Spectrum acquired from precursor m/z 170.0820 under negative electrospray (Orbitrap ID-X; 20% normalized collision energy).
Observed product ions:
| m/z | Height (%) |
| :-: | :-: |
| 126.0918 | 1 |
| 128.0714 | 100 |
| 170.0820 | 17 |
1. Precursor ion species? [M-H]-
2. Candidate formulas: C8H13NO3 (-1.6 ppm)
3. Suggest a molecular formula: C8H13NO3
4. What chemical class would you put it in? Organic acids and derivatives > Carboxylic acids and derivatives
5. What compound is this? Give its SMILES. CC(=O)N1CCCCC1C(=O)O
